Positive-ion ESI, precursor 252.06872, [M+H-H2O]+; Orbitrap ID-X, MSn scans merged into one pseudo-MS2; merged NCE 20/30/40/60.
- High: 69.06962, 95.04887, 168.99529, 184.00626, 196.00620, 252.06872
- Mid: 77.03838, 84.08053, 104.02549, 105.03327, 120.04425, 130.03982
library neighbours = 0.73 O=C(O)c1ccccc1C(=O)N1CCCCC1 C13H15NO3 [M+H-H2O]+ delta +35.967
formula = C12H15NO4S
fragments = 196.00620 C8H6NO3S+; 184.00626 C7H6NO3S+; 168.99529 C7H5O3S+; 105.03327 C7H5O+; 95.04887 C6H7O+; 84.08053 C5H10N+; 77.03838 C6H5+; 69.06962 C5H9+
smiles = O=C(O)c1ccccc1S(=O)(=O)N1CCCCC1
